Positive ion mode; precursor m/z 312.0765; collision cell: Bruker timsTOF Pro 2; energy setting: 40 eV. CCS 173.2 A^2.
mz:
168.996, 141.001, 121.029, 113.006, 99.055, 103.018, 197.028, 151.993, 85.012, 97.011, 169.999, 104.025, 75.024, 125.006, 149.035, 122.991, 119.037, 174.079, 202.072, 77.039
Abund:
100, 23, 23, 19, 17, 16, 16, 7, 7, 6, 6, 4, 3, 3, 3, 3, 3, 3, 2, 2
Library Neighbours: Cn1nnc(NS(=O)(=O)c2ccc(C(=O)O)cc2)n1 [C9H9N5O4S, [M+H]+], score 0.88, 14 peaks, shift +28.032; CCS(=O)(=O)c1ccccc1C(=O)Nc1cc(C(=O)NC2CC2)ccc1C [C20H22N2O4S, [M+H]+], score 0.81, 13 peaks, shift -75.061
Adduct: [M+H]+
Formula: C11H13N5O4S
Fragments: 168.996 C7H5O3S+; 141.001 C6H5O2S+; 121.029 C7H5O2+
Smiles: CCOC(=O)c1ccc(S(=O)(=O)Nc2nnn(C)n2)cc1
